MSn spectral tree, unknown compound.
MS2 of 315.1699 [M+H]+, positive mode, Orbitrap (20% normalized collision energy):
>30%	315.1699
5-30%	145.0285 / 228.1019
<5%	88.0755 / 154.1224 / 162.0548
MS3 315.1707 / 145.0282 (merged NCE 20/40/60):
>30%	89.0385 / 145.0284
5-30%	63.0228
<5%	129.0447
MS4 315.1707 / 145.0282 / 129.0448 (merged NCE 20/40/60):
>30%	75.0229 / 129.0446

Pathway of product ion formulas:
C18H23N2O3+, minus C9H18N2O gives C9H5O2+
FORMULA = C18H22N2O3
SMILES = O=C(NCC1(N2CCOCC2)CCC1)c1cc2ccccc2o1
